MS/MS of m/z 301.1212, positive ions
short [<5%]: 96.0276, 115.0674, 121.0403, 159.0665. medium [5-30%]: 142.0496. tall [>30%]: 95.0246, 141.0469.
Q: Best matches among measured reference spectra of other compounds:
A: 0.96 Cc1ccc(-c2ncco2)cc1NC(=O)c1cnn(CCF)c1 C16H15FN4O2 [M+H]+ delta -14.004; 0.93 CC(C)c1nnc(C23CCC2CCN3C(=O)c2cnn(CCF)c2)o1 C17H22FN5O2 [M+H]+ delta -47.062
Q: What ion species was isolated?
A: [M+H]+
Q: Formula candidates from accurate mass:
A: C14H13FN6O (+1.5 ppm), C14H21FN2S2 (+3.0 ppm), C14H21O5P (+4.2 ppm), C13H17FN2O5 (+5.9 ppm); 43 CHNOPSFCl formulas within 10 ppm
Q: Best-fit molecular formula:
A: C14H13FN6O
Q: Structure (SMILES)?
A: O=C(Nc1ccc(-n2nccn2)cc1)c1cnn(CCF)c1
Q: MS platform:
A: Bruker timsTOF Pro 2
Q: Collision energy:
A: 40 eV
Q: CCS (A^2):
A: 173.0
